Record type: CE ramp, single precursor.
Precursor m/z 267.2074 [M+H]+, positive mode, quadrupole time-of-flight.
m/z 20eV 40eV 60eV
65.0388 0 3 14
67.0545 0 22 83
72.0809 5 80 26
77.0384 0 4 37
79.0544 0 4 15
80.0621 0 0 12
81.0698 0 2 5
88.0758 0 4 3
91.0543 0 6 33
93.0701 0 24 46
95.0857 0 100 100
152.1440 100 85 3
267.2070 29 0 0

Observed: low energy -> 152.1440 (C10H18N+) base peak; high energy -> 95.0857 (C7H11+) base peak.
formula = C15H26N2O2
smiles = CCC(NCC1CC=CCC1)C(=O)N1CCOCC1
